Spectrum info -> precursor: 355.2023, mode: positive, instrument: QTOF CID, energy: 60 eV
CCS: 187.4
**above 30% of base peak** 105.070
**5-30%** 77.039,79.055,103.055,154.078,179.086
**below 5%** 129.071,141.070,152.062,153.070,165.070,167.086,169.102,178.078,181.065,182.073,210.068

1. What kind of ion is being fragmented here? [M+H]+
2. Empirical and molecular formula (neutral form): C21H26N2O3
3. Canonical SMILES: Cc1cccc(COc2cccc(C(=O)N3CC(O)C(N(C)C)C3)c2)c1
4. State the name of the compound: (3S,4S)-4-(dimethylamino)-1-{3-[(3-methylphenyl)methoxy]benzoyl}pyrrolidin-3-ol
